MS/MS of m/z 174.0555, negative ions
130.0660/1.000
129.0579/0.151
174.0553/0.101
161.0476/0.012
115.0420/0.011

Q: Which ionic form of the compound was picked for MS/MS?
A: [M-H]-
Q: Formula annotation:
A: C10H9NO2
Q: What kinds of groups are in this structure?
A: carboxylic acid; benzene ring; indole
Q: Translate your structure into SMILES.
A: Cc1[nH]c2ccccc2c1C(=O)O
Q: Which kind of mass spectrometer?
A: Orbitrap ID-X
Q: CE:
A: NCE 20/30/60 merged
